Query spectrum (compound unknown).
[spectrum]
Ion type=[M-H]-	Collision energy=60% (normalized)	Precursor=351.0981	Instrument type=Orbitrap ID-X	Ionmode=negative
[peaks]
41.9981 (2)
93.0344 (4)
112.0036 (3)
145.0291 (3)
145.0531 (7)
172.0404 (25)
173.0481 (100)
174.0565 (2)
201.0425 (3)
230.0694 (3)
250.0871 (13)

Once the [M-H]- adduct is accounted for, M = 351.0981 + 1.0073 = 352.1054 Da.
There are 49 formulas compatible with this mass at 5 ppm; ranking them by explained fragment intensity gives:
C14H17ClN6O3 +0.9 ppm, 100%
C13H17N6O4P +1.4 ppm, 100%
C19H16N2O5 -1.5 ppm, 100%
C12H13FN8O4 +2.8 ppm, 100%
Equal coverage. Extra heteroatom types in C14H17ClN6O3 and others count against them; C19H16N2O5 stands (-1.5 ppm, RDBE 13).
Annotated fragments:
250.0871 C16H12NO2-, loss of C3H3NO3
173.0481 C10H7NO2-, loss of C9H8NO3
172.0404 C10H6NO2-, loss of C9H9NO3
145.0531 C9H7NO-, loss of C10H8NO4
93.0344 C6H5O-, loss of C13H10N2O4
What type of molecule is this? Organic acids and derivatives > Carboxylic acids and derivatives > Amino acids, peptides, and analogues
Matched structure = Roxadustat, C19H16N2O5, Cc1nc(C(=O)NCC(=O)O)c(O)c2ccc(Oc3ccccc3)cc12
